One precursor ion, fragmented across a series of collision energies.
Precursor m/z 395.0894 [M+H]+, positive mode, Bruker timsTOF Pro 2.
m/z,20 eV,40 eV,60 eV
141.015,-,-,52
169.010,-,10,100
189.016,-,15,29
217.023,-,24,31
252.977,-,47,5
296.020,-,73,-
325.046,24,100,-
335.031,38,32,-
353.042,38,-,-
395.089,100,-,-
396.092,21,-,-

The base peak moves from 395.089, C15H18F3N2O5S+, at the lowest energy to 169.010, C8H3F2O2+, at the highest.
1. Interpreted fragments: 353.042 C12H12F3N2O5S+; 335.031 C12H10F3N2O4S+; 325.046 C11H12F3N2O4S+; 296.020 C10H9F3NO4S+; 189.016 C8H4F3O2+; 169.010 C8H3F2O2+; 141.015 C7H3F2O+
2. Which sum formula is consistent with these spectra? C15H17F3N2O5S
3. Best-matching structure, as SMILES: CC(C)N1CCN(S(=O)(=O)c2ccc(C(=O)O)c(C(F)(F)F)c2)CC1=O
